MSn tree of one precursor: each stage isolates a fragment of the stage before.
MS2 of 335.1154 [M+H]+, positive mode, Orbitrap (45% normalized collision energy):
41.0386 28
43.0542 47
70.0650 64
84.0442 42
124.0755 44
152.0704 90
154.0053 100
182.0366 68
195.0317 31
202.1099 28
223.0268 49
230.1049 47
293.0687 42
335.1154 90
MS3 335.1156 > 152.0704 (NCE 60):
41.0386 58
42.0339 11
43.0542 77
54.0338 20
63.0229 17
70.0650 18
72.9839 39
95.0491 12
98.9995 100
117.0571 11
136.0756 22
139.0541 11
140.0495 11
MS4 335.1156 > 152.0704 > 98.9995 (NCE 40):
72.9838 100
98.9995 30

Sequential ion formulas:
C17H20ClN2O3+ -(C9H10ClNO)-> C8H10NO2+
- State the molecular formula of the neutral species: C17H19ClN2O3
- Putative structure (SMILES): Cc1nc(C(C)C)oc1C(=O)N1CC(C)Oc2c(Cl)cccc21
- Structure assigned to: 8-chloro-2-methyl-4-[4-methyl-2-(propan-2-yl)-1,3-oxazole-5-carbonyl]-3,4-dihydro-2H-1,4-benzoxazine
